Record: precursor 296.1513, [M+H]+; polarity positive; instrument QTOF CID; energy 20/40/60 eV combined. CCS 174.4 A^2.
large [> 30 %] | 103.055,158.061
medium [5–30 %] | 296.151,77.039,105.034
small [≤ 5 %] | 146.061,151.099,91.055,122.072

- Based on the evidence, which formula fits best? C16H17N5O
- Tentative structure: c1ccc(-c2cnc(CNC3CCc4ncnn4C3)o2)cc1
